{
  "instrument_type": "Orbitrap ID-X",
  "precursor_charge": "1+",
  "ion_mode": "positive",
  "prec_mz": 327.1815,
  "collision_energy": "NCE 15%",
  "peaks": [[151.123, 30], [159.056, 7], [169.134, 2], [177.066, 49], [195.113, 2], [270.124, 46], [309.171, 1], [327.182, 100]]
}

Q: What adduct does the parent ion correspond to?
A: [M+H]+
Q: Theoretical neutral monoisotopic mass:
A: 326.1743
Q: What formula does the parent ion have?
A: C18H23N4O2+
Q: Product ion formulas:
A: 270.124 C15H16N3O2+, 159.056 C9H7N2O+, 151.123 C9H15N2+
Q: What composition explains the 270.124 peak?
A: C15H16N3O2+
Q: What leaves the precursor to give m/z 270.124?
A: C3H7N
Q: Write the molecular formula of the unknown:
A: C18H22N4O2
Q: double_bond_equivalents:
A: 10
Q: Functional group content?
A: amide, benzene ring, piperidine, pyrazole
Q: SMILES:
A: C1CC1NC(=O)C1CCCN(C(=O)c2cc(C)cc3cn[nH]c23)C1
